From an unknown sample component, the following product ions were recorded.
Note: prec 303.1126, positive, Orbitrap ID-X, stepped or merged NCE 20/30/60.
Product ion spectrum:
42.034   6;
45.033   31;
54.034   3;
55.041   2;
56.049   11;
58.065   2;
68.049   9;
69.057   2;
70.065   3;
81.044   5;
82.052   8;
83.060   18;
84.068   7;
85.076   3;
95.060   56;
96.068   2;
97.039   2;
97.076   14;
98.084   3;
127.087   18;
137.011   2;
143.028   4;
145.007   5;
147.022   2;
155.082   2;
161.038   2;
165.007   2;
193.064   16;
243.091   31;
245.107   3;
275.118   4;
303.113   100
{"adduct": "[M+H]+", "neutral_mass": "302.1049", "precursor_ion": "C11H19N4O4S+", "fragments": "243.091 C9H15N4O2S+, 95.060 C5H7N2+, 45.033 C2H5O+", "formula": "C11H18N4O4S", "rdbe": "5", "groups": "amide, methoxy, sulfonamide, piperazine, imidazole", "smiles": "c1c(S(=O)(=O)N2CCN(C(=O)COC)CC2)ncn1C"}
